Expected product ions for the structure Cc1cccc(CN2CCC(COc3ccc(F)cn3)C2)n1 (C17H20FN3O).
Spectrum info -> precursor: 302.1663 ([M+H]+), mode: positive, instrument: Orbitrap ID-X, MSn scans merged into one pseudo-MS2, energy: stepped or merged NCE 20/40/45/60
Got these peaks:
79.054	120	C6H7+
96.081	100	C6H10N+
106.065	108	C7H8N+
107.073	190	C7H9N+
124.075	220
135.091	304	C8H11N2+
189.138	368	C12H17N2+
302.166	999	C17H21FN3O+
